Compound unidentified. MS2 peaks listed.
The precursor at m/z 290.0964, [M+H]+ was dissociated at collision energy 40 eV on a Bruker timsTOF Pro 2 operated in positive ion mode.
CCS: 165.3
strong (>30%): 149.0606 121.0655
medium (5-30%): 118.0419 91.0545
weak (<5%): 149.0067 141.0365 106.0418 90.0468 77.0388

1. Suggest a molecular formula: C14H15N3O2S
2. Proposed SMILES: COC(=O)c1ccc(CSc2nnc(C3CC3)[nH]2)cc1
